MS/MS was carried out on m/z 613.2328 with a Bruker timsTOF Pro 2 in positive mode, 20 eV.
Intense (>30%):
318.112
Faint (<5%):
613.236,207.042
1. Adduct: [2M+Na]+
2. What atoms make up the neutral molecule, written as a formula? C15H18FNO4
3. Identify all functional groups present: carboxylic acid; amide; methoxy; benzene ring; piperidine; aryl fluoride
4. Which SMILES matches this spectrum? COc1ccc(CC(=O)N2CCCCC2C(=O)O)cc1F
5. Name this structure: 1-[2-(3-fluoro-4-methoxyphenyl)acetyl]piperidine-2-carboxylic acid
